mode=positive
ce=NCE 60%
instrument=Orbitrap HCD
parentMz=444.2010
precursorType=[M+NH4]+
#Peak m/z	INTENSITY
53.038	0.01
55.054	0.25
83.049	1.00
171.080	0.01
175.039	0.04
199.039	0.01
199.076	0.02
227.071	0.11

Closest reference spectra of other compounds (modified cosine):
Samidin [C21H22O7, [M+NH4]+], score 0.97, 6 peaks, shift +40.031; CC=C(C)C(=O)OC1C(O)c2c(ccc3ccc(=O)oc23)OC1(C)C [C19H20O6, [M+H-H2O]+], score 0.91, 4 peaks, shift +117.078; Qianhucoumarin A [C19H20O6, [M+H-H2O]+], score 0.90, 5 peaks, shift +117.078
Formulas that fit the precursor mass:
C18H33ClFN2O2PS (-0.3 ppm), C24H26O7 (-1.6 ppm), C20H34Cl2FO2P (+3.3 ppm), C23H24F2N4S (-4.2 ppm); 93 CHNOPSFCl formulas within 5 ppm
Elemental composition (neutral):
C24H26O7
rdbe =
12
Classification:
Pyranocoumarins
Identified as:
[8,8-dimethyl-9-(3-methylbut-2-enoyloxy)-2-oxo-9,10-dihydropyrano[2,3-f]chromen-10-yl] 3-methylbut-2-enoate
Give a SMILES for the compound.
CC(C)=CC(=O)OC1c2c(ccc3ccc(=O)oc23)OC(C)(C)C1OC(=O)C=C(C)C
